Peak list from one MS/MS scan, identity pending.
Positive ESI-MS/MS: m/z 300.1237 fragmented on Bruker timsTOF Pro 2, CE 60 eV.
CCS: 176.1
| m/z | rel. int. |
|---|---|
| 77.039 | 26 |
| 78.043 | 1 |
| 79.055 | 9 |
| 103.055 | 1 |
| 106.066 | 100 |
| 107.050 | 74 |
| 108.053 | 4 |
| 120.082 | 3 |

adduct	[M+H]+
neutral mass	299.1158
precursor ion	C17H18NO4+
fragments	107.050 C7H7O+, 106.066 C7H8N+, 79.055 C6H7+, 77.039 C6H5+
diagnostic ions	107.050 = hydroxybenzyl; 77.039 = phenyl
formula	C17H17NO4
rdbe	10
groups	carboxylic acid; amide; phenol; benzene ring
smiles	O=C(O)CCc1ccc(NC(=O)Cc2ccc(O)cc2)cc1
